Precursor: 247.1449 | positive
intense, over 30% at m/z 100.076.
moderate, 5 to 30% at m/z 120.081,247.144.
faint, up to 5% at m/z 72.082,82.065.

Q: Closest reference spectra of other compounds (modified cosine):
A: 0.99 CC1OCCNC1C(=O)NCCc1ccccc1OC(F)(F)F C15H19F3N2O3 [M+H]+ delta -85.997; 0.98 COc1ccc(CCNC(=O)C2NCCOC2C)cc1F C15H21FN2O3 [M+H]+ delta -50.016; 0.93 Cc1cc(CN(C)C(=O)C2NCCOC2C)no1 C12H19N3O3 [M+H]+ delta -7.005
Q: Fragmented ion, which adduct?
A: [M+H]+
Q: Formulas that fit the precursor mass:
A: C14H18N2O2 (+3.2 ppm), C12H23O3P (-3.5 ppm), C13H23ClO2 (-4.2 ppm), C9H18F4N2O (+8.5 ppm), C7H15FN8O (+9.5 ppm); 8 CHNOPSFCl formulas within 10 ppm
Q: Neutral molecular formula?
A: C14H18N2O2
Q: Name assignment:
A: 1-[(2R,3S)-2-methylmorpholine-3-carbonyl]-2,3-dihydro-1H-indole
Q: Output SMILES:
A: CC1OCCNC1C(=O)N1CCc2ccccc21
Q: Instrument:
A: Bruker timsTOF Pro 2
Q: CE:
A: 20 eV
Q: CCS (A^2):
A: 157.8
